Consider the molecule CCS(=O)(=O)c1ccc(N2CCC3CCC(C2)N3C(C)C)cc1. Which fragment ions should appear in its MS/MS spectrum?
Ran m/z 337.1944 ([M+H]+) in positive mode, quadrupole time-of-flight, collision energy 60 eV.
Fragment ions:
79.054,0.38 C6H7+;81.070,0.61 C6H9+
82.065,0.76 C5H8N+;84.081,0.46 C5H10N+
98.097,0.47 C6H12N+;105.058,0.61 C7H7N+
119.073,1.00 C8H9N+;130.066,0.72 C9H8N+
157.089,0.40;170.027,0.44 C7H8NO2S+
184.043,0.49 C8H10NO2S+;198.059,0.40 C9H12NO2S+
Ion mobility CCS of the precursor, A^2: 183.9
